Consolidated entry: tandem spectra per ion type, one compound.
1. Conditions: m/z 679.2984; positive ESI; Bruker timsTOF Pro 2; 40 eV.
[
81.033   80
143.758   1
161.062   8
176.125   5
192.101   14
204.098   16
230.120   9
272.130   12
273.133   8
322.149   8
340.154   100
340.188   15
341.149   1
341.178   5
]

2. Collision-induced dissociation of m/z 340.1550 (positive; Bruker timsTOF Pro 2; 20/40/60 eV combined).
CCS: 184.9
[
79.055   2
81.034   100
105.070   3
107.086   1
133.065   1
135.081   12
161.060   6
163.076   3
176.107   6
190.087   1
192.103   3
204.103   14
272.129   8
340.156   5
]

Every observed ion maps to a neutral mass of 339.1456 from 679.2984 as [2M+H]+; 339.1477 from 340.1550 as [M+H]+.
What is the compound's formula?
C20H21NO4
Which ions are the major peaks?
from the [M+H]+ precursor, 272.129 C16H18NO3+, 204.103 C12H14NO2+, 161.060 C10H9O2+, 135.081 C9H11O+, 81.034 C5H5O+
Identify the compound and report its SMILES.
C(Oc1ccc(CC)cc1)C(=O)N(Cc1ccco1)Cc1ccco1
